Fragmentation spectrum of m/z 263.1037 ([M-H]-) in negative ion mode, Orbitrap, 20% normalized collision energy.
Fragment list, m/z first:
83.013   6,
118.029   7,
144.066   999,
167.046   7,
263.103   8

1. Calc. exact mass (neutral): 264.1110
2. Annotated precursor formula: C13H15N2O4-
3. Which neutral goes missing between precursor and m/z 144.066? C7H5NO
4. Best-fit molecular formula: C13H16N2O4
5. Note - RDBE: 7
6. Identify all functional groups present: carboxylic acid, amide, pyridine, morpholine
7. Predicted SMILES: O=C(O)CC1COCCN1C(=O)Cc1ccncc1
